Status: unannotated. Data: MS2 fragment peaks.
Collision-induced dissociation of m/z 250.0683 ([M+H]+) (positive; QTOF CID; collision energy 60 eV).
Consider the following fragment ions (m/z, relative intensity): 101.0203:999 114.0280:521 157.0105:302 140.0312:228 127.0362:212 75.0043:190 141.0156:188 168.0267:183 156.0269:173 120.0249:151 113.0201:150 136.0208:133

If [M+H]+ is correct, the neutral compound is 250.0683 - 1.0073 = 249.0610 Da.
A 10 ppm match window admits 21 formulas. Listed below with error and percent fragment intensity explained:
C10H10F3NO3 -1.0 ppm, 90%
C13H9F2NO2 +3.6 ppm, 100%
C8H10ClF2N5 +7.0 ppm, 87%
C6H6F3N7O +9.8 ppm, 82%
C10H13F2NO2S -10.0 ppm, 90%
Fragment-based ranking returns C13H9F2NO2; error = +3.6 ppm, RDBE = 9.
Assign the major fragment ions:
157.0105 C7H3F2O2+, loss of C6H7N
141.0156 C7H3F2O+, loss of C6H7NO
140.0312 C7H4F2N+, loss of C6H6O2
114.0280 C6H4F2+, loss of C7H6NO2
101.0203 C5H3F2+, loss of C8H7NO2
Substructure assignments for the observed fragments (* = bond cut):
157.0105 *C(=O)c1c(O)cc(F)cc1F
141.0156 *C(=O)c1c(*)cc(F)cc1F
114.0280 *c1cc(F)cc(F)c1*
The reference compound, C#CCN(CC#C)C(=O)c1c(O)cc(F)cc1F, has the formula C13H9F2NO2.
